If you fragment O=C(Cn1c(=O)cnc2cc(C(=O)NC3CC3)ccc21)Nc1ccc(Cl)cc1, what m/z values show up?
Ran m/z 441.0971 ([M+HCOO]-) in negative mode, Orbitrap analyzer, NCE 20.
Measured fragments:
> 30 %: m/z 268.0708 395.0892
5–30 %: m/z 242.0917 199.0497 228.0761
≤ 5 %: m/z 215.0445 189.0655
